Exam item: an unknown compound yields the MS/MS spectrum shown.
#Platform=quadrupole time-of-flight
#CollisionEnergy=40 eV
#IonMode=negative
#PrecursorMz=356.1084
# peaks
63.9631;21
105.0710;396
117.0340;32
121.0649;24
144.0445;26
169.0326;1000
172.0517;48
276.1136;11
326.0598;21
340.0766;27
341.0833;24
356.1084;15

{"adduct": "[M-H]-", "formula": "C18H19N3O3S", "smiles": "COc1ccccc1-c1cc(NS(=O)(=O)c2ccc(C)cc2C)[nH]n1", "name": "N-[3-(2-methoxyphenyl)-1H-pyrazol-5-yl]-2,4-dimethylbenzene-1-sulfonamide"}
